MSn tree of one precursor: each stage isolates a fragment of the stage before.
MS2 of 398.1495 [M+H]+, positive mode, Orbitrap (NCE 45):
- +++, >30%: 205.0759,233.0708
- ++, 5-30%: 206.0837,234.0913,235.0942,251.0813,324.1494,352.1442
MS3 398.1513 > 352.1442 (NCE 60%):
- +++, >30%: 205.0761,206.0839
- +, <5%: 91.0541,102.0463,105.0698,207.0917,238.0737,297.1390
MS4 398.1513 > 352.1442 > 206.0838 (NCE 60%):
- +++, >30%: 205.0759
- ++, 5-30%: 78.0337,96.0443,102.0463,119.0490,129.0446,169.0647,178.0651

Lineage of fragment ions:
C24H20N3O3+ -(CH2O2)-> C23H18N3O+ -(C9H8NO)-> C14H10N2+
Deduce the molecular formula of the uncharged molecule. C24H19N3O3. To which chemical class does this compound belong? Organic acids and derivatives > Carboxylic acids and derivatives > Amino acids, peptides, and analogues. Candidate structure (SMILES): O=C(NC(Cc1ccccc1)C(=O)O)c1cc(-c2ccccn2)nc2ccccc12.
